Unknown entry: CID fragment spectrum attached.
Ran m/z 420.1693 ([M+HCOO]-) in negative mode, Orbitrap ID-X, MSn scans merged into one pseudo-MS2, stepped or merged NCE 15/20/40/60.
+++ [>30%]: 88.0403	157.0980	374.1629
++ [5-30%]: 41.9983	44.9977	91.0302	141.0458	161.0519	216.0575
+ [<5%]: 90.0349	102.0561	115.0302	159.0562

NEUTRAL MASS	375.1707
PRECURSOR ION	C19H23FN5O5-
NEUTRAL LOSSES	CH2O2 (formic acid from the adduct) to 374.1629
DIAGNOSTIC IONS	41.9983 = cyanate
FORMULA	C18H22FN5O3
RDBE	10
SMILES	COCC(=O)N1CCN(C(=O)NCc2ccc(-n3ccnc3)c(F)c2)CC1
NAME	N-{[3-fluoro-4-(1H-imidazol-1-yl)phenyl]methyl}-4-(2-methoxyacetyl)piperazine-1-carboxamide
